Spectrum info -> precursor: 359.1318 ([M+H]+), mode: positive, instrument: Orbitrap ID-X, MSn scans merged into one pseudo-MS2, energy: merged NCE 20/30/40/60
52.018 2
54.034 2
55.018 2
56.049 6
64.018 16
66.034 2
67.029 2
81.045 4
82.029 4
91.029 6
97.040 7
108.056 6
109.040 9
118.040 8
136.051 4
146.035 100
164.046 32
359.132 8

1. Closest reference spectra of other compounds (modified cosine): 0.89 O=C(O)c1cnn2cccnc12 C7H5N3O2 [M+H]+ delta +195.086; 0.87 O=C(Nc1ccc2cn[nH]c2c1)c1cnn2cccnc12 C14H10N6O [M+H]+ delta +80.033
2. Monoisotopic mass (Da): 358.1241
3. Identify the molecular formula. C18H16F2N4O2
4. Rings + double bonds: 12
5. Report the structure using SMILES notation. O=C(c1cnn2cccnc12)N1CCC(Oc2ccc(F)cc2F)CC1
